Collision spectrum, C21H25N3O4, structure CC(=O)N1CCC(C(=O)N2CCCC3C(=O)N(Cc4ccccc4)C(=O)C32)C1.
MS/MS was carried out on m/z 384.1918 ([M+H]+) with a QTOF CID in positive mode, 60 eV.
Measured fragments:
98.0606 | 100
91.0548 | 31
70.0656 | 11
106.0657 | 9
84.0815 | 7
112.0764 | 7
110.0606 | 3
139.0868 | 2
